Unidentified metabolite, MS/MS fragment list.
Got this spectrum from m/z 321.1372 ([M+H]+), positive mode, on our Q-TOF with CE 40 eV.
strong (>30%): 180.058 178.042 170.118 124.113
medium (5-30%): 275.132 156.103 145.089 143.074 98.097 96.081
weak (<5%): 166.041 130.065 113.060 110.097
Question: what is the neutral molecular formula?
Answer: C17H21ClN2O2
Question: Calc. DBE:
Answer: 8
Question: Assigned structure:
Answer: CC1(C(=O)O)CCCN(CCn2ccc3cc(Cl)ccc32)C1
